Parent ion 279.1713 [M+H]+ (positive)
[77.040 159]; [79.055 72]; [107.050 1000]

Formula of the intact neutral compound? C15H22N2O3. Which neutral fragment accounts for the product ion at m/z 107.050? C8H16N2O2. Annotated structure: CCOCC(=O)N1CCN(Cc2cccc(O)c2)CC1. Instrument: Bruker timsTOF Pro 2. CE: 40 eV.
